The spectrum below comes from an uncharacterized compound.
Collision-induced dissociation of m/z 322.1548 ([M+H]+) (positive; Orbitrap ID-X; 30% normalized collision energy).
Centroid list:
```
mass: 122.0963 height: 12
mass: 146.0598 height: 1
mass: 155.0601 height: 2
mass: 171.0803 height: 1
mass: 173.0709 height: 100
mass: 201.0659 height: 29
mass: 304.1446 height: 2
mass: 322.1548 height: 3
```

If [M+H]+ is correct, the neutral compound is 322.1548 - 1.0073 = 321.1475 Da.
The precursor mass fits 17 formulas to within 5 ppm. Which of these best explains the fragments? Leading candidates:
C9H17F2N9O2 +0.6 ppm, 99%
C19H19N3O2 -0.6 ppm, 100%
C10H21FN7O2P -1.0 ppm, 30%
C12H16FN9O +4.2 ppm, 79%
C16H20FN3O3 -4.2 ppm, 99%
Most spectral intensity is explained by C19H19N3O2; it sits at -0.6 ppm with RDBE 12.
Product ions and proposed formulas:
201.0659 C11H9N2O2+, loss of C8H11N
173.0709 C10H9N2O+, loss of C9H11NO
122.0963 C8H12N+, loss of C11H8N2O2
Q: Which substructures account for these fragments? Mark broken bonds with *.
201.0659 *C(=O)Cc1nn(C)c(=O)c2ccccc12
173.0709 *Cc1nn(C)c(=O)c2ccccc12
122.0963 *Nc1ccc(C)cc1C
Hence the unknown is Cc1ccc(NC(=O)Cc2nn(C)c(=O)c3ccccc23)c(C)c1, corresponding to C19H19N3O2.
